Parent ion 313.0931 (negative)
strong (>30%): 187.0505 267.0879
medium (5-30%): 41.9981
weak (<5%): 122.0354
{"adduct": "[M+HCOO]-", "candidate_formulas": "C11H18F2O3S (+1.6 ppm), C11H16ClF3N2 (-1.9 ppm), C8H17ClN4O4 (+4.0 ppm), C14H12N4O2 (-4.2 ppm); 12 CHNOPSFCl formulas within 5 ppm", "formula": "C14H12N4O2", "neutral_losses": "CH2O2 (formic acid from the adduct) to 267.0879", "smiles": "c1(-c2cc(C(=O)NCc3cnc[nH]3)on2)ccccc1", "instrument": "Orbitrap ID-X", "collision_energy": "NCE 15%"}
